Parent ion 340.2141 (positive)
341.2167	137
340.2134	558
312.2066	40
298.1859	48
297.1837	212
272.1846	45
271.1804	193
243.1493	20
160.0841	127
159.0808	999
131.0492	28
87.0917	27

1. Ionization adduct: [M+H]+
2. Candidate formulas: C19H25N5O (+2.7 ppm), C11H29N7O3S (+4.6 ppm), C15H31ClFN3O2 (-6.1 ppm), C16H29N5OS (-7.2 ppm), C13H30ClN5O3 (+9.2 ppm); 21 CHNOPSFCl formulas within 10 ppm
3. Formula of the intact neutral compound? C19H25N5O
4. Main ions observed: 271.1804 C17H23N2O+; 159.0808 C11H11O+
5. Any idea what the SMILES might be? CN(C)C1CN(C(=O)c2cccc(C3CCC3)c2)CC1n1ccnn1
6. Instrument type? Bruker timsTOF Pro 2
7. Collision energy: 20 eV
8. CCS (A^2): 189.0
